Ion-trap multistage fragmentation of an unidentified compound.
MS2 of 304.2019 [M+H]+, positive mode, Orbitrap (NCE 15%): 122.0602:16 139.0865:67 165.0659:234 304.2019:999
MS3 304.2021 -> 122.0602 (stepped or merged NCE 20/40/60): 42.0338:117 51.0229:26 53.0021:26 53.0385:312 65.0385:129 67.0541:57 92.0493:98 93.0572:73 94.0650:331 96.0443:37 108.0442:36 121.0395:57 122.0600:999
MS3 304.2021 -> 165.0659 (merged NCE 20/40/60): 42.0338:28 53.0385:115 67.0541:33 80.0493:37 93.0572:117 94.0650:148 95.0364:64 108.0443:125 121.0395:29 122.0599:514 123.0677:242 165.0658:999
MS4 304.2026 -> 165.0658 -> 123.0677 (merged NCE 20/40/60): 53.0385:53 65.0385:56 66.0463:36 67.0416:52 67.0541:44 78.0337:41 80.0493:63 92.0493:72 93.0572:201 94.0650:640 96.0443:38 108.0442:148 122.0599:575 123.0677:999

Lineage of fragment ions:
C17H26N3O2+ -(C10H18N2O)-> C7H8NO+
C17H26N3O2+ -(C9H17N)-> C8H9N2O2+ -(CNO)-> C7H9NO+
FORMULA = C17H25N3O2
SMILES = COc1ccncc1CNC(=O)NC1CC1C1CCCCC1
